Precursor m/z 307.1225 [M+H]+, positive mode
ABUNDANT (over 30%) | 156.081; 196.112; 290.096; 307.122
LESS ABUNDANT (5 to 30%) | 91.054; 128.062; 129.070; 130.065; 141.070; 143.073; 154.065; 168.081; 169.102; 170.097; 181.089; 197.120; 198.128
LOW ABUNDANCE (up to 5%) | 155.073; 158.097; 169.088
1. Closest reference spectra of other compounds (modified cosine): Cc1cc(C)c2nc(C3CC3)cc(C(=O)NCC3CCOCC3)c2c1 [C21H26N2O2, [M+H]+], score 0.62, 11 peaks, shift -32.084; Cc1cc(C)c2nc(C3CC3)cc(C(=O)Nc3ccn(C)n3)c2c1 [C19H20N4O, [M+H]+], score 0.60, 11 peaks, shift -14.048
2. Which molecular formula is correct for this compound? C14H18N4O2S
3. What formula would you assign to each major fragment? 290.096 C14H16N3O2S+, 129.070 C10H9+, 91.054 C7H7+
4. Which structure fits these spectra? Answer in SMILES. NS(=O)(=O)CCc1cn(-c2cccc3c2CCCC3)nn1
5. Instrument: Orbitrap ID-X
6. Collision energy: NCE 20/30/60 merged
